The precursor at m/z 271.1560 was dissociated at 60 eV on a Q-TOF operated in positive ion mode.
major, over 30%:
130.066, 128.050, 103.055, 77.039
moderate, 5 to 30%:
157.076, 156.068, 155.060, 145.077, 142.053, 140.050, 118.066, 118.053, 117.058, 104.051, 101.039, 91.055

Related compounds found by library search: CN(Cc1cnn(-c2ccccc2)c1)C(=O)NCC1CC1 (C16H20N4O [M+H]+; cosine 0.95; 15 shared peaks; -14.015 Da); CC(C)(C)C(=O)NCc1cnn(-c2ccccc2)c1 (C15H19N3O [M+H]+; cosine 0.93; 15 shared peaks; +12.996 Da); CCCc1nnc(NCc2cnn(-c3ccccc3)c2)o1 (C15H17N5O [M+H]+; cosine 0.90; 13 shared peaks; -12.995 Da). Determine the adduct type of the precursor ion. [M+H]+. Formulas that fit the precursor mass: C15H18N4O (+2.5 ppm), C11H23FO6 (+3.2 ppm), C10H18F4N4 (+7.3 ppm), C10H24FN2O3P (-7.9 ppm), C8H15FN10 (+8.2 ppm); 15 CHNOPSFCl formulas within 10 ppm. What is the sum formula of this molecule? C15H18N4O. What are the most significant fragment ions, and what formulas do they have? 155.060 C10H7N2+, 145.077 C9H9N2+, 142.053 C9H6N2+, 128.050 C9H6N+, 77.039 C6H5+. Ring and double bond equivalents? 9. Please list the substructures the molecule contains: urea, benzene ring, pyrazole. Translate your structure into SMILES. CN(Cc1cnn(-c2ccccc2)c1)C(=O)NC1CC1.
